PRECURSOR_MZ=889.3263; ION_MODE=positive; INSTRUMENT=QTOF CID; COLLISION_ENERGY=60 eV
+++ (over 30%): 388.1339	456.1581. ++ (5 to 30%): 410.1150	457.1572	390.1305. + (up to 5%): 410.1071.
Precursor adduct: [2M+Na]+. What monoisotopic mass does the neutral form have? 433.1671. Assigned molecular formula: C21H27N3O5S. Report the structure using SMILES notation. CCOC(=O)c1c(NC(=O)CN2C(=O)NC3(CCC(C)CC3)C2=O)sc2c1CCC2.
